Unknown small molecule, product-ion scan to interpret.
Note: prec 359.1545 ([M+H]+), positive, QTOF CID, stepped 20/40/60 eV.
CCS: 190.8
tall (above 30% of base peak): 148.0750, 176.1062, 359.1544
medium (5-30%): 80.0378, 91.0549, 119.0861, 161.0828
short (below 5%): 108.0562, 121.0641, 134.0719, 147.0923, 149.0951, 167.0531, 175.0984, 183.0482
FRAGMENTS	175.0984 C9H11N4+; 161.0828 C8H9N4+; 119.0861 C9H11+; 91.0549 C7H7+
FORMULA	C18H22N4O2S
RDBE	10
GROUPS	sulfonamide, benzene ring, pyridine
SMILES	CC(C)c1ccc(S(=O)(=O)Nc2ccc3nnc(C(C)C)n3c2)cc1
